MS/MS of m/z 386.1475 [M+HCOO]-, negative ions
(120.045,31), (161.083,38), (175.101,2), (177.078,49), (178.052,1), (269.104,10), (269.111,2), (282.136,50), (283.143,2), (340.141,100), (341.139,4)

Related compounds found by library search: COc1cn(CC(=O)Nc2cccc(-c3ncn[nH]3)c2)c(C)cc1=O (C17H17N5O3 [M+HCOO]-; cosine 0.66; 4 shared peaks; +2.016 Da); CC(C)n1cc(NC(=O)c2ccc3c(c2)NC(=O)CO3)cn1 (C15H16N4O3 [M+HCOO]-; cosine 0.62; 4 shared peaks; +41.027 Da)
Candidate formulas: C17H19N5O3 (+1.5 ppm), C12H19F4N5O2 (+5.3 ppm), C16H23NO7 (+5.4 ppm), C17H22ClF2N3 (+6.6 ppm); 44 CHNOPSFCl formulas within 10 ppm
Neutral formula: C17H19N5O3
Annotate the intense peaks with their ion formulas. 340.141 C17H18N5O3-; 282.136 C15H16N5O-; 177.078 C8H9N4O-
Annotated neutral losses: CH2O2 (formic acid from the adduct) to 340.141
What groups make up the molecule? amide, benzene ring, pyrimidine
Compound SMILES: CCCc1cc(Oc2ccc(OCC(=O)NC)cc2)n2ncnc2n1
Instrument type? Bruker timsTOF Pro 2
CE: 20 eV
Collision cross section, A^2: 200.2
